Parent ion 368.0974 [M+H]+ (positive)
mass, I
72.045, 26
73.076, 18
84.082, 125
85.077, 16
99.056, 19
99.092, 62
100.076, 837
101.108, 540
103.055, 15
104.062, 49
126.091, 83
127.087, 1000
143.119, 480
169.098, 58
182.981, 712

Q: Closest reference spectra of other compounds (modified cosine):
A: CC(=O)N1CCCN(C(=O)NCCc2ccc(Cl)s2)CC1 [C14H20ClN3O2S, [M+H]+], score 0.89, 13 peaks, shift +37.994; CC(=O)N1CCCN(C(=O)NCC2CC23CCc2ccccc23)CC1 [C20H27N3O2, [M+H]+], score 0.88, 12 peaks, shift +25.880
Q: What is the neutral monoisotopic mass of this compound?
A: 367.0895
Q: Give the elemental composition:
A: C16H22BrN3O2
Q: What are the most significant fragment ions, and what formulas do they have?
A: 182.981 C8H8Br+, 143.119 C7H15N2O+, 127.087 C6H11N2O+, 126.091 C7H12NO+, 101.108 C5H13N2+, 100.076 C5H10NO+, 99.092 C5H11N2+, 84.082 C5H10N+
Q: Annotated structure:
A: CC(=O)N1CCCN(C(=O)NCc2cc(C)ccc2Br)CC1
Q: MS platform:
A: Bruker timsTOF Pro 2
Q: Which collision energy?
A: 40 eV
Q: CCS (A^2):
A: 167.3
